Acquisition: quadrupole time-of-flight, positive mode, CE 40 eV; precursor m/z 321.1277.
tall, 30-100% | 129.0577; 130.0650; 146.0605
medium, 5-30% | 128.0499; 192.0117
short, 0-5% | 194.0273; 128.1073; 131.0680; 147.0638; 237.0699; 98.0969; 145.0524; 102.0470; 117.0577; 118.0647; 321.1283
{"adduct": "[M+H]+", "neutral_mass": "320.1195", "precursor_ion": "C16H21N2O3S+", "fragments": "194.0273 C9H8NO2S+; 192.0117 C9H6NO2S+; 130.0650 C9H8N+; 129.0577 C9H7N+; 128.0499 C9H6N+", "formula": "C16H20N2O3S", "rdbe": "8", "groups": "sulfonamide, benzene ring, pyridine", "smiles": "CCN(CC1CCOC1)S(=O)(=O)c1ccc2ncccc2c1"}
